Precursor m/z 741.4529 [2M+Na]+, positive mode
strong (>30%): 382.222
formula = C19H29N5O2
precursor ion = C38H58N10NaO4+
fragments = 382.222 C19H29N5NaO2+
instrument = Bruker timsTOF Pro 2
collision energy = 60 eV
ccs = 261.9
